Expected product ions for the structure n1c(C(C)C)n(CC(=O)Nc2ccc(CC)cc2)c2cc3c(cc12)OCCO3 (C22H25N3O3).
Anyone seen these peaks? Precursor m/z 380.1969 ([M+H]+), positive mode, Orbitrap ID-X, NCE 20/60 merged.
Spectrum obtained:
- Minor: 338.1502 [C19H20N3O3+] 175.0865 [C10H11N2O+] 259.1077 [C14H15N2O3+] 217.0605 [C11H9N2O3+] 245.0926 [C13H13N2O3+] 143.0601 [C9H7N2+]
- Moderate: 217.0973 [C12H13N2O2+] 189.0657 [C10H9N2O2+] 218.1052 [C12H14N2O2+] 203.0814 [C11H11N2O2+] 177.0659 [C9H9N2O2+] 254.1281 231.1129 [C13H15N2O2+] 171.0551 [C10H7N2O+] 134.0962 [C9H12N+] 106.0649 [C7H8N+] 134.0598 [C8H8NO+] 204.0893 [C11H12N2O2+]
- Major: 380.1967 [C22H26N3O3+] 219.1129 [C12H15N2O2+]
